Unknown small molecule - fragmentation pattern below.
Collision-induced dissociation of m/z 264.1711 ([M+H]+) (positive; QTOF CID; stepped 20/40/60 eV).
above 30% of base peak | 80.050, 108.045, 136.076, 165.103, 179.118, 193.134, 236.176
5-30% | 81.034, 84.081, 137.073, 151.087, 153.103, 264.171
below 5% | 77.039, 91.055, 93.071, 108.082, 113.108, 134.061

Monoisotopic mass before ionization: 263.1634. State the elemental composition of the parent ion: C14H22N3O2+. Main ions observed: 236.176 C13H22N3O+; 179.118 C10H15N2O+; 165.103 C9H13N2O+. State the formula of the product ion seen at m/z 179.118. C10H15N2O+. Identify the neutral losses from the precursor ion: CO (carbon monoxide) to 236.176. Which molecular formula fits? C14H21N3O2. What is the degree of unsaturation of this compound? 6. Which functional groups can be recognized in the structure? lactam; tertiary amine; pyridine. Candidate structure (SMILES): CCOc1cccc(CN2CCCNC(=O)C2C)n1.
